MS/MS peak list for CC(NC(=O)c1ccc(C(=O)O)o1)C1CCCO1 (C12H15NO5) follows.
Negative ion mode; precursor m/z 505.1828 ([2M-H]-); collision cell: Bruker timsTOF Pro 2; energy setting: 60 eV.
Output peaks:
                     mass    relative abundance (%)                Annotation
=============================================================================
                 109.0171                        57                  C5H3NO2-
                 110.0255                       100                  C5H4NO2-
                 122.0618                         4                   C7H8NO-
                 150.0563                         3                  C8H8NO2-
                 162.0930                         3                 C10H12NO-
                 166.0862                         3
                 208.0980                        84                C11H14NO3-
Collision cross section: 221.5
